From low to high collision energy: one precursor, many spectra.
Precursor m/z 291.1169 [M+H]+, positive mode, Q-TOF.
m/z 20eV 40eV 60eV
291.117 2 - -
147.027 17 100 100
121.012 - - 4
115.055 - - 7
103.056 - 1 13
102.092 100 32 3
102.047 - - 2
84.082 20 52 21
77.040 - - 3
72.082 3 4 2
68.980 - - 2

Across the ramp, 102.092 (C5H12NO+) is the base peak at the low end and 147.027 (C9H7S+) at the high end.
Base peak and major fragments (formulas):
147.027 C9H7S+; 102.092 C5H12NO+; 84.082 C5H10N+
Which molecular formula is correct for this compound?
C15H18N2O2S
Structure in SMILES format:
O=C(NCc1cc2ccccc2s1)NC1(CCO)CC1
